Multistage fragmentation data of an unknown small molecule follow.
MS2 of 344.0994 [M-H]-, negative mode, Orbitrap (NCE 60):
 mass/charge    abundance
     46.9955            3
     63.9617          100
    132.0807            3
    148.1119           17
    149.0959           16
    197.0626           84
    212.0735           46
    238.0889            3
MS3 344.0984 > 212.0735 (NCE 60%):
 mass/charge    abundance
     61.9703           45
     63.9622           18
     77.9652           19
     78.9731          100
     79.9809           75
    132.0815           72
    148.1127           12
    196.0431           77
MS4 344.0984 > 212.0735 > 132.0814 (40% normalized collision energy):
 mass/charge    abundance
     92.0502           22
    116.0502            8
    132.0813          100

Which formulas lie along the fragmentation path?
C15H22NO4S2- -(C5H8O2S)-> C10H14NO2S-
Q: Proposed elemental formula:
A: C15H23NO4S2
Q: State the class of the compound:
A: Organic acids and derivatives > Carboxylic acids and derivatives > Amino acids, peptides, and analogues
Q: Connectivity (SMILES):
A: CSCCC(NS(=O)(=O)c1ccc(C(C)(C)C)cc1)C(=O)O
